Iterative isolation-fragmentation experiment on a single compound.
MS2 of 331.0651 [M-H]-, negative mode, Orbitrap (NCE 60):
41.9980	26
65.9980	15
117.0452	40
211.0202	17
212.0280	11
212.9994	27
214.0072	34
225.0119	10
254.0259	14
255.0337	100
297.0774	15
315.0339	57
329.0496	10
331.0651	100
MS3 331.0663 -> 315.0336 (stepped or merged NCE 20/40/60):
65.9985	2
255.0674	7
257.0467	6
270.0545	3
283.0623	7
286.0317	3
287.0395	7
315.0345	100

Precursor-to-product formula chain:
C18H11N4OS- -(CH4)-> C17H7N4OS-
FORMULA	C18H12N4OS
SMILES	Cc1nn(-c2ccccc2)c2[nH]c(=O)c(C#N)c(-c3cccs3)c12
